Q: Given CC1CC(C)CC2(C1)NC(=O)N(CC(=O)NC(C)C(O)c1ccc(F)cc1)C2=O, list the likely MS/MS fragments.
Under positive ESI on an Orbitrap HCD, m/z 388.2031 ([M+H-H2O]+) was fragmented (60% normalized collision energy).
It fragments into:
67.0542 11 C5H7+
107.0854 12 C8H11+
109.1011 71 C8H13+
115.0542 10 C9H7+
121.1011 13 C9H13+
124.1119 9 C8H14N+
135.0604 52 C9H8F+
135.0802 14 C9H11O+
138.1276 75 C9H16N+
152.0869 100 C9H11FN+
152.1071 19 C9H14NO+
181.1335 83 C10H17N2O+
